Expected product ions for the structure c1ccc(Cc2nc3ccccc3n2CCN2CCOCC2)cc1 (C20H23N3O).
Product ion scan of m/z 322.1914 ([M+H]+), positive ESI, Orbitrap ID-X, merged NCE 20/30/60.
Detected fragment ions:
42.0337:4[C2H4N+] 70.0647:15[C4H8N+] 84.0804:7[C5H10N+] 114.0909:100[C6H12NO+] 322.1913:30[C20H24N3O+]
